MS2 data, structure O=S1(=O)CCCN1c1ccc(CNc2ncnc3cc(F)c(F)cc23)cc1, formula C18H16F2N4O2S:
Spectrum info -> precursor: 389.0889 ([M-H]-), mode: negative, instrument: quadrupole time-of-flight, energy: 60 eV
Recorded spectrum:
strong (>30%): 178.0223
medium (5-30%): 297.0952 112.0064 165.0227
weak (<5%): 165.0299 138.0144 280.0751 177.0236
Ion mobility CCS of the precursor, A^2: 204.4
